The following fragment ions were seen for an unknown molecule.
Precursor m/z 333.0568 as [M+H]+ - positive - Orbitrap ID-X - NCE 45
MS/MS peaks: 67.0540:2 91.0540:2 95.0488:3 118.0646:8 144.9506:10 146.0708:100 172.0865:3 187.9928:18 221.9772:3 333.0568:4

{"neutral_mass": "332.0499", "precursor_ion": "C15H14ClN4OS+", "fragments": "187.9928 C7H7ClNOS+; 146.0708 C8H8N3+; 144.9506 C5H2ClOS+", "formula": "C15H13ClN4OS", "rdbe": "11", "smiles": "O=C(NCCn1ccc(-c2ccncc2)n1)c1ccc(Cl)s1"}
